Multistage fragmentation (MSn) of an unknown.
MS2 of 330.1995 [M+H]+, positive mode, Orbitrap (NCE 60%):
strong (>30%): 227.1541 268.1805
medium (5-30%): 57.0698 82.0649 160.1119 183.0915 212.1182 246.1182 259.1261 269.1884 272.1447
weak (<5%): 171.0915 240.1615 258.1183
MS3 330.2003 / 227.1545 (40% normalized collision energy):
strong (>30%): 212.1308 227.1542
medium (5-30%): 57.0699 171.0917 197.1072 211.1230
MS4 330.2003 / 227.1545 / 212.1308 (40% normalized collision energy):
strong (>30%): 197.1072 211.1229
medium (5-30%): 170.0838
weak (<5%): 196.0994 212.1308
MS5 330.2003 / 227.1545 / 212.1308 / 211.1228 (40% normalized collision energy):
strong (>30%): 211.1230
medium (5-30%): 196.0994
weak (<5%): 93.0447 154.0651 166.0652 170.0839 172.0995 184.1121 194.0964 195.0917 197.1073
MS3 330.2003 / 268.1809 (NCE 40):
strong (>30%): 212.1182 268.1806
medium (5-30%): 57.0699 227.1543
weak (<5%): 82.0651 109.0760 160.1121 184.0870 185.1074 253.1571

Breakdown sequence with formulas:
C19H28N3S+, minus C4H9NS gives C15H19N2+, minus CH3 gives C14H16N2+, minus H gives C14H15N2+
C19H28N3S+, minus C2H6S gives C17H22N3+
Elemental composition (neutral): C19H27N3S. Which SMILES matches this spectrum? CCSC1=NC2(CCNCC2)N=C1c1ccc(C(C)(C)C)cc1.
